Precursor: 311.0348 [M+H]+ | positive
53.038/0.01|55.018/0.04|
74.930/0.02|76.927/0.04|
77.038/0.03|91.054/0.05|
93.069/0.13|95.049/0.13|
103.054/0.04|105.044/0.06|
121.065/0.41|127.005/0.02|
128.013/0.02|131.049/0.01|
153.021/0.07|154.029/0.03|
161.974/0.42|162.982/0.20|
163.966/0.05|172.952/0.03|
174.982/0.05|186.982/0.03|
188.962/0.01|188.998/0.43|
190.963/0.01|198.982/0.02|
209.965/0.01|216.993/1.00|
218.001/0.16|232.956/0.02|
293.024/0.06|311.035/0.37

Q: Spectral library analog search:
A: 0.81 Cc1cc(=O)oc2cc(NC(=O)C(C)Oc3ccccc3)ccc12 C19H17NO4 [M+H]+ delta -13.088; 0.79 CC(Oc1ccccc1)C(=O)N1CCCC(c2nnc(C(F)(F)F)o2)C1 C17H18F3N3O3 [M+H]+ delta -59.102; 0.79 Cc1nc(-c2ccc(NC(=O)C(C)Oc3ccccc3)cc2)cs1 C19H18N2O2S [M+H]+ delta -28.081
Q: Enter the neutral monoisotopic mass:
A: 310.0276
Q: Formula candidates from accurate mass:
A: C14H12Cl2N2O2 (-0.2 ppm), C13H12ClN2O3P (+0.4 ppm), C7H11ClF4N4OS (-1.0 ppm), C9H9ClF2N4O4 (-1.7 ppm); 49 CHNOPSFCl formulas within 5 ppm
Q: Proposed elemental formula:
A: C14H12Cl2N2O2
Q: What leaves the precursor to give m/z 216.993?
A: C6H6O
Q: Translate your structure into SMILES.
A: CC(Oc1ccccc1)C(=O)Nc1ncc(Cl)cc1Cl
Q: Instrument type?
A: Orbitrap ID-X
Q: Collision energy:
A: merged NCE 20/30/60
